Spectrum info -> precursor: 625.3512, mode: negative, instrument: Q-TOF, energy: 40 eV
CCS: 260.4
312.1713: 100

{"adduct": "[2M-H]-", "formula": "C18H23N3O2"}
